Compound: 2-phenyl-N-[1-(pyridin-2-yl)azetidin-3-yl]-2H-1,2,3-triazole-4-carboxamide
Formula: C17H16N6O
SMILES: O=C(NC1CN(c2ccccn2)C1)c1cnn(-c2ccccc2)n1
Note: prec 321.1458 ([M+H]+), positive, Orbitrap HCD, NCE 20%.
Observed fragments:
107.0598 27 C6H7N2+
133.0754 123 C8H9N2+
303.1351 36 C17H15N6+
321.1454 999 C17H17N6O+
